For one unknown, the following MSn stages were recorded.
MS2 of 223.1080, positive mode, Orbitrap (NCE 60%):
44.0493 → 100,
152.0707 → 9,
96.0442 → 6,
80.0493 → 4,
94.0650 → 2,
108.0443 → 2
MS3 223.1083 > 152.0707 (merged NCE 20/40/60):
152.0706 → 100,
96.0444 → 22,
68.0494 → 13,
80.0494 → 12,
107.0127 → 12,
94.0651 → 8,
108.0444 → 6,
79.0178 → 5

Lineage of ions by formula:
C11H15N2O3+ -(C3H5NO)-> C8H10NO2+
Q: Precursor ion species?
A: [M+H]+
Q: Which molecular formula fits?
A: C11H14N2O3
Q: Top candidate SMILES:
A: CNCC(=O)Nc1ccc2c(c1)OCCO2
